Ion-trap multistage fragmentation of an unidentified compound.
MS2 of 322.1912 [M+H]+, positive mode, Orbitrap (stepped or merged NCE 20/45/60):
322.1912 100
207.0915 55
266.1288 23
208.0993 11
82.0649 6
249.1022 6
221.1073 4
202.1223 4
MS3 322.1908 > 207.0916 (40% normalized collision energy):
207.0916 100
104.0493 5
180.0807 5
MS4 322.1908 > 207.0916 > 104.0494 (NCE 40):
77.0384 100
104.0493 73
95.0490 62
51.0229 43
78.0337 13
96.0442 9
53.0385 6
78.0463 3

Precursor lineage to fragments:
C20H24N3O+ -(C6H13NO)-> C14H11N2+
{"formula": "C20H23N3O", "smiles": "CC(C)(C)NC(=O)CCc1ccc2nc(-c3ccccc3)[nH]c2c1"}
